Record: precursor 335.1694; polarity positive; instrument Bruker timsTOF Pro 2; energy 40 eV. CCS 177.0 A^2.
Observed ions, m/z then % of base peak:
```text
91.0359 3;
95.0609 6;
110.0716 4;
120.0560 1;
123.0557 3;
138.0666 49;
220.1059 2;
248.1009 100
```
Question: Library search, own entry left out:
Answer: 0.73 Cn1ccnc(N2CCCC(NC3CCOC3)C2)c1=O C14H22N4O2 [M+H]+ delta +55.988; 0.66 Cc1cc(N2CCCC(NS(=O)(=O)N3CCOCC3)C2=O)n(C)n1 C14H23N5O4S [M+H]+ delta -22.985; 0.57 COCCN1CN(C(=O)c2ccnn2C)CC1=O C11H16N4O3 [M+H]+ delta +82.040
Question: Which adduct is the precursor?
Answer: [M+H]+
Question: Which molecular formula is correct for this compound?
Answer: C14H21F3N4O2
Question: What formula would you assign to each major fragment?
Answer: 248.1009 C10H13F3N3O+, 138.0666 C6H8N3O+, 123.0557 C6H7N2O+, 110.0716 C5H8N3+, 95.0609 C5H7N2+
Question: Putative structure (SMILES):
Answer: Cn1cc(CN2CCC(O)C2)c(C(=O)NC(C)(C)C(F)(F)F)n1
